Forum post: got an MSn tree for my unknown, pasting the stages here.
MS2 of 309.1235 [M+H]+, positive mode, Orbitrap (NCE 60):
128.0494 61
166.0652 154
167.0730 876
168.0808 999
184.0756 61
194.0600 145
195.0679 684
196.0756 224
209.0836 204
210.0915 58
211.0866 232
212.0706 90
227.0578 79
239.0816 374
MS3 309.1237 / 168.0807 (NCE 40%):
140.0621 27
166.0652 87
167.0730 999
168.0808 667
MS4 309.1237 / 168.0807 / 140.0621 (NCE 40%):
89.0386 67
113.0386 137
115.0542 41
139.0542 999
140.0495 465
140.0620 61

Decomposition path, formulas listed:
C18H17N2O3+, minus C6H7NO3 gives C12H10N+, minus CH2N gives C11H8+
- Which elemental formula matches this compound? C18H16N2O3
- Proposed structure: C1CC(NC(=O)c2cc(-c3ccco3)nc3ccccc23)CO1
